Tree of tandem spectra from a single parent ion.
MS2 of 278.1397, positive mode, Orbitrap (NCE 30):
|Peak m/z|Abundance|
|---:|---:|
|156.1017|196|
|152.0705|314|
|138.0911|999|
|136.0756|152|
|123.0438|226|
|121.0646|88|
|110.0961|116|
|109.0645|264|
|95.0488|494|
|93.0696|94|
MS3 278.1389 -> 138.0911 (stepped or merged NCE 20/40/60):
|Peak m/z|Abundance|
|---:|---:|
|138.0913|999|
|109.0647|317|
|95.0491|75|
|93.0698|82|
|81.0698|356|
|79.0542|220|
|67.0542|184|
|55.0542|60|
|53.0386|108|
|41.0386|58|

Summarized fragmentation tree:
C15H20NO4+ -(C7H8O3)-> C8H12NO+
- Determine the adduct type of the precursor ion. [M+H]+
- Provide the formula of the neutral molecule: C15H19NO4
- What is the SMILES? Cc1ccc(CC(=O)N2CCC3(CC2)CC3C(=O)O)o1
